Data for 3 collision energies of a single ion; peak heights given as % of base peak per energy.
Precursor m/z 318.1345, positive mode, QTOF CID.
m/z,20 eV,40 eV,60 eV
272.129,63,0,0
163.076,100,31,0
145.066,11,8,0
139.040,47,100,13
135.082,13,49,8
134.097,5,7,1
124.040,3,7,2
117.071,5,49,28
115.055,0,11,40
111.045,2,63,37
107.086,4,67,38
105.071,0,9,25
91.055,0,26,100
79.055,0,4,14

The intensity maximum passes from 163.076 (C10H11O2+) at low energy to 91.055 (C7H7+) at high energy.
- Ionization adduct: [M+H]+
- Fragment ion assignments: 272.129 C16H18NO3+, 163.076 C10H11O2+, 145.066 C10H9O+, 139.040 C7H7O3+, 135.082 C9H11O+, 117.071 C9H9+, 115.055 C9H7+, 111.045 C6H7O2+
- Molecular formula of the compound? C17H19NO5
- Canonical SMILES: COCc1ccc(C(=O)NC(C(=O)O)c2cccc(C)c2C)o1
